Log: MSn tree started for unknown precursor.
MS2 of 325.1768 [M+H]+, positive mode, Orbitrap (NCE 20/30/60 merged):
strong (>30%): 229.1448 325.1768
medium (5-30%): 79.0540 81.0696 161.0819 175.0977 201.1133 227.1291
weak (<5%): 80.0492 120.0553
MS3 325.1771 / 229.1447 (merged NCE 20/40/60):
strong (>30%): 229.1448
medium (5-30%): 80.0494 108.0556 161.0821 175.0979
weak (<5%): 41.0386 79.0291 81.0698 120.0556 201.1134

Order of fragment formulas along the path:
C17H21N6O+, minus C4H4N2O gives C13H17N4+
Question: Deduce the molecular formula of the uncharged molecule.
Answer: C17H20N6O
Question: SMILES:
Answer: Cc1cc(N2CCCC(COc3ncccn3)C2)n2nccc2n1
